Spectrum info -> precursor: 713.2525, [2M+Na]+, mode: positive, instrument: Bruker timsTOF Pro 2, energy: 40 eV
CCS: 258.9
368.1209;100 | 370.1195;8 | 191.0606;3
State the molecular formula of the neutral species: C18H20FN3OS. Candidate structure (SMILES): Cc1csc(C(NC(=O)NC2(c3cccc(F)c3)CC2)C2CC2)n1. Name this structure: 1-[cyclopropyl(4-methyl-1,3-thiazol-2-yl)methyl]-3-[1-(3-fluorophenyl)cyclopropyl]urea.
